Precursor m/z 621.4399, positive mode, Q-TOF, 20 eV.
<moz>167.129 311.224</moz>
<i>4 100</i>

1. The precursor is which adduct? [2M+H]+
2. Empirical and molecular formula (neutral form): C19H26N4
3. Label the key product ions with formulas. 311.224 C19H27N4+, 167.129 C8H15N4+
4. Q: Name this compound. N-({5H,6H,7H,8H,9H-[1,2,4]triazolo[4,3-a]azepin-3-yl}methyl)-6,7,8,9-tetrahydro-5H-benzo[7]annulen-5-amine
5. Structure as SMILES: c1ccc2c(c1)CCCCC2NCc1nnc2n1CCCCC2
